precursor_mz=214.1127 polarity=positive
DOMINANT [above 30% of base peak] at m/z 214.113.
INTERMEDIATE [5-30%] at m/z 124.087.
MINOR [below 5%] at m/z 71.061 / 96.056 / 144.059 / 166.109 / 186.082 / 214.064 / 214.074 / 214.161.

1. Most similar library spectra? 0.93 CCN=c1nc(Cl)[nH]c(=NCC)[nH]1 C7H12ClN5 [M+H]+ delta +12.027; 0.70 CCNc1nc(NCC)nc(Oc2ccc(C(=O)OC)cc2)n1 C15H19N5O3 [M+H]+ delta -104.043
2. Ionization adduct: [M+H]+
3. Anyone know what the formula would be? C8H15N5S
4. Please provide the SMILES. CCNc1nc(NCC)nc(SC)n1
5. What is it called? Simetryn
6. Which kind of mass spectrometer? Orbitrap ID-X
7. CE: NCE 20
